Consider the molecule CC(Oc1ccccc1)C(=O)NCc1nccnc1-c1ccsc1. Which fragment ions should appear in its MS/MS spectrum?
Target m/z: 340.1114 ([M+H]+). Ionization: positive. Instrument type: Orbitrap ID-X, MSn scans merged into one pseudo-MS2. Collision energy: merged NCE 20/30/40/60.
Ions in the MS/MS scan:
**Abundant [>30%]** 175.032 340.111
**Less abundant [5-30%]** 121.065 246.069 51.023 95.049 97.011 218.075
